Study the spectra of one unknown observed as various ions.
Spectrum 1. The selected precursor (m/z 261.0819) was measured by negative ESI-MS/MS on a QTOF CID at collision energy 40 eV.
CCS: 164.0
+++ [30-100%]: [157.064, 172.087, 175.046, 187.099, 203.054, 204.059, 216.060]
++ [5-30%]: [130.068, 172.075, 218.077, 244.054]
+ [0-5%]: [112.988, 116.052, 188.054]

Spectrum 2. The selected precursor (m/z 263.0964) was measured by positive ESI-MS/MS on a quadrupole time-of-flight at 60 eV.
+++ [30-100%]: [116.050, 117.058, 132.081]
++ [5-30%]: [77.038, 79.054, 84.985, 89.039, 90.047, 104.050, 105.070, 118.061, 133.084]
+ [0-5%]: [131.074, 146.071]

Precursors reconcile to 262.0892 from 261.0819 as [M-H]-; 262.0891 from 263.0964 as [M+H]+.
{"formula": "C12H14N4OS", "fragments": "from the [M+H]+ precursor, 105.070 C8H9+; 90.047 C7H6+; 89.039 C7H5+; 79.054 C6H7+; 77.038 C6H5+", "name": "2-{[5-(4-ethylphenyl)-4H-1,2,4-triazol-3-yl]sulfanyl}acetamide", "smiles": "CCc1ccc(-c2nnc(SCC(N)=O)[nH]2)cc1"}
